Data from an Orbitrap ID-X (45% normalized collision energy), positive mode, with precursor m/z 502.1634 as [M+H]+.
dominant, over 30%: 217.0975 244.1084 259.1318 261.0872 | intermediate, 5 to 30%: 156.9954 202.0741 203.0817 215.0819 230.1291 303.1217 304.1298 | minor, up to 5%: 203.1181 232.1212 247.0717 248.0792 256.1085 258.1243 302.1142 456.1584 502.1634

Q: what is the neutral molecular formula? C24H27N3O7S. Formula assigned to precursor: C24H28N3O7S+. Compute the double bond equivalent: 13. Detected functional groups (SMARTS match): carboxylic acid, aniline nitrogen, sulfonamide, benzene ring, piperazine. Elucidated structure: CC(C)Oc1ccc(S(=O)(=O)N2CCN(c3ccc(-c4ncco4)c(OCC(=O)O)c3)CC2)cc1. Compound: Asapiprant.
